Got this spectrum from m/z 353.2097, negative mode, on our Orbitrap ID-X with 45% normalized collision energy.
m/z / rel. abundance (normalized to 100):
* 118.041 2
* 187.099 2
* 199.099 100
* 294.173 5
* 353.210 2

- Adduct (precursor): [M-H]-
- Molecular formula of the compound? C19H26N6O
- Peak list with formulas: 294.173 C17H20N5-, 199.099 C11H11N4-
- SMILES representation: c1cc(-c2nc(CC)cc(NC3CCN(CC(=O)NC)CC3)n2)ccn1
